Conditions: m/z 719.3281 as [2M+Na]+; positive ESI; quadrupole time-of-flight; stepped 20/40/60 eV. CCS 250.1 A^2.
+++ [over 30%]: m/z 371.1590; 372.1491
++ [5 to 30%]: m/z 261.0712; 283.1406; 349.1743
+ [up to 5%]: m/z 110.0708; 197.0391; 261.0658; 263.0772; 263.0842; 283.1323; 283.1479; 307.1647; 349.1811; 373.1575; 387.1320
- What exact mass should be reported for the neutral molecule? 348.1685
- Neutral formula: C18H24N2O5
- Structural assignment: CC(=O)N(CC(=O)O)CC1CN(C(=O)Cc2ccccc2C)CCO1
